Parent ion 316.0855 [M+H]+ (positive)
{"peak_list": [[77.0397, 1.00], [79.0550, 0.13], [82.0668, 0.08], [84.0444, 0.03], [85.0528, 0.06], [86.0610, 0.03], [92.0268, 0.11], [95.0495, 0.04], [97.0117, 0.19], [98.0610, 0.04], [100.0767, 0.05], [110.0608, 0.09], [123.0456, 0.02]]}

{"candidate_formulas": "C12H15FN3O4P (-0.6 ppm), C13H17NO6S (+1.8 ppm), C7H16ClFN7O2P (+2.1 ppm), C10H14F4N3O2P (+7.1 ppm), C19H10FN3O (-8.1 ppm); 56 CHNOPSFCl formulas within 10 ppm", "formula": "C13H17NO6S", "precursor_ion": "C13H18NO6S+", "smiles": "COc1ccccc1S(=O)(=O)N1CCOC(CC(=O)O)C1", "instrument": "Bruker timsTOF Pro 2", "collision_energy": "60 eV", "ccs": "160.9"}
